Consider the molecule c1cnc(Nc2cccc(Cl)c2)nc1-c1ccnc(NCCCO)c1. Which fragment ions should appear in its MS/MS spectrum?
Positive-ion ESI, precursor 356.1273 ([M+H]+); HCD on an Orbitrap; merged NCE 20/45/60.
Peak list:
5–30 %: 338.1169 [C18H17ClN5+] 246.0901 281.0591 [C15H10ClN4+] 296.0701 [C15H11ClN5+] 298.0856 [C15H13ClN5+] 245.0823 [C15H9N4+] | > 30 %: 356.1271 [C18H19ClN5O+] 310.0856 [C16H13ClN5+]
